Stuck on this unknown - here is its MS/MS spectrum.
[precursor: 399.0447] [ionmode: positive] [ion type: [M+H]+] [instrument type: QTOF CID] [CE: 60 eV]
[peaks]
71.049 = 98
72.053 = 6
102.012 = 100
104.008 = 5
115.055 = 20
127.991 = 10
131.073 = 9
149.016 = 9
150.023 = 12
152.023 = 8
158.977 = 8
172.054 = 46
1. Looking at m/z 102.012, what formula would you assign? C2H4N3S+
2. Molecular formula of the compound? C16H16Cl2N4O2S
3. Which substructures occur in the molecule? urea; benzene ring; aryl chloride
4. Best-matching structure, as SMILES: O=C(Nc1nnc(C2CCCO2)s1)NC1CC1c1c(Cl)cccc1Cl
5. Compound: rac-3-[(1R,2S)-2-(2,6-dichlorophenyl)cyclopropyl]-1-[5-(oxolan-2-yl)-1,3,4-thiadiazol-2-yl]urea
